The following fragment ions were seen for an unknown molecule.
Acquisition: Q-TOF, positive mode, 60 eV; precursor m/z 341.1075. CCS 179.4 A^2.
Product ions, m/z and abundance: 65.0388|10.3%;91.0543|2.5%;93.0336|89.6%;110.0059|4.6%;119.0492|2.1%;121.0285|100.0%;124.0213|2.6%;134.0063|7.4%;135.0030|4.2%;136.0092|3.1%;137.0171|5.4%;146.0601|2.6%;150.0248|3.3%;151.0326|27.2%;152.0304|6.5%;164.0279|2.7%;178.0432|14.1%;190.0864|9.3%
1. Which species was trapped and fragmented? [M+H]+
2. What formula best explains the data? C17H16N4O2S
3. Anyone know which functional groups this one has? amide; phenol; benzene ring; piperazine; thiophene; pyrimidine
4. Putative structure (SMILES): C1CN(C(=O)c2cccc(O)c2)CCN1c1ncnc2ccsc12
